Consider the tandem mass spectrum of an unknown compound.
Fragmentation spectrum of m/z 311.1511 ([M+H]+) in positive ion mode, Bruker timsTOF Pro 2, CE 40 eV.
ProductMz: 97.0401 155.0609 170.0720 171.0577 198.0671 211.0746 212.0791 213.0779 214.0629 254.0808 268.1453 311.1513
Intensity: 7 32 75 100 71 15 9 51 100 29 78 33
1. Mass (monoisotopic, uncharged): 310.1430
2. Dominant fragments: 254.0808 C13H10N4O2+; 213.0779 C11H9N4O+; 171.0577 C10H7N2O+; 155.0609 C10H7N2+; 97.0401 C4H5N2O+
3. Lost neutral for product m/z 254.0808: C4H9
4. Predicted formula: C17H18N4O2
5. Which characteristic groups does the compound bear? benzene ring, pyrimidine
6. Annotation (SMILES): c1(CC(C)(C)C)nc(-c2ccc(Oc3ncccn3)cc2)no1
7. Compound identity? 2-{4-[5-(2,2-dimethylpropyl)-1,2,4-oxadiazol-3-yl]phenoxy}pyrimidine
